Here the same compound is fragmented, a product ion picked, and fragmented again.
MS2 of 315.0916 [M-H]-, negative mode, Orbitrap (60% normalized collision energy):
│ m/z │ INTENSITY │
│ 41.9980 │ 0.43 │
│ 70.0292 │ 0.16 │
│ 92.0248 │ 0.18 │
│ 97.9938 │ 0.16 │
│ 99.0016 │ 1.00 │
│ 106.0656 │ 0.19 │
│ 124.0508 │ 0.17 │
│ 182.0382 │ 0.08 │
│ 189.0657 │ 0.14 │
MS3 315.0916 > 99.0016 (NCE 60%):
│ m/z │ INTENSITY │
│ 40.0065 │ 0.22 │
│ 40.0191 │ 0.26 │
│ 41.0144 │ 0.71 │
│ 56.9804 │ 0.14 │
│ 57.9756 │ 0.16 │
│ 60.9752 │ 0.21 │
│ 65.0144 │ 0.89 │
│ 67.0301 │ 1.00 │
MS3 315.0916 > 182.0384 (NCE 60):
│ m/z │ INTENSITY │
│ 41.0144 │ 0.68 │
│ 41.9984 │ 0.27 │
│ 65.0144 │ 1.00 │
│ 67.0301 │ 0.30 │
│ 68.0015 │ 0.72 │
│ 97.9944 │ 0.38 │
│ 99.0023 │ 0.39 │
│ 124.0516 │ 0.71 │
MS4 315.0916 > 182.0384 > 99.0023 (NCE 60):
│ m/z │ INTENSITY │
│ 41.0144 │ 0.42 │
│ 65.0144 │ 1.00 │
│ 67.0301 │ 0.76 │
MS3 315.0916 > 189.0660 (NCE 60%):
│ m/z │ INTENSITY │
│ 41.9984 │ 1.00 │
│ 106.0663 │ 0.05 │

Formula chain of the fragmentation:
C15H15N4O2S- -(C12H12N2O2)-> C3H3N2S-
C15H15N4O2S- -(C8H7NO)-> C7H8N3OS- -(C4H5NO)-> C3H3N2S-
C15H15N4O2S- -(C5H6N2S)-> C10H9N2O2-
FORMULA	C15H16N4O2S
SMILES	Cc1ccccc1NC(=O)N1CCN(c2nccs2)C(=O)C1
